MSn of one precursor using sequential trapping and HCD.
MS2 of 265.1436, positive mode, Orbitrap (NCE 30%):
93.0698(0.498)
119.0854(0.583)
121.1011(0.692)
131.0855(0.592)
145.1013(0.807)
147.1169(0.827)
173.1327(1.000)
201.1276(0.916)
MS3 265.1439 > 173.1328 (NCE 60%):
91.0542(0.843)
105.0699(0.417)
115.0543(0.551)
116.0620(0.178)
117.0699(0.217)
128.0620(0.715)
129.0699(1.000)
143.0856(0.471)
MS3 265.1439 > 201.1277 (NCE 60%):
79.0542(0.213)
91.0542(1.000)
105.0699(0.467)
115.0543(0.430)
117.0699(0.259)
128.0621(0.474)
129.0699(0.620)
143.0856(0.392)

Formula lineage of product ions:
C15H21O4+ -(C2H4O4)-> C13H17+
C15H21O4+ -(CH4O3)-> C14H17O+
Q: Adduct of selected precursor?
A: [M+H]+
Q: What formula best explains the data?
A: C15H20O4
Q: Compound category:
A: Prenol lipids / Terpene lactones
Q: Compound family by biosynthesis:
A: Terpenoids; Sesquiterpenoids; Secogermacrane sesquiterpenoids
Q: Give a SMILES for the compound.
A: C=C1C(=O)OCC1CC=C(C)CC1CC(C)C(=O)O1
Q: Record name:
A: (4R)-3-methylidene-4-[(E)-3-methyl-4-(4-methyl-5-oxooxolan-2-yl)but-2-enyl]oxolan-2-one
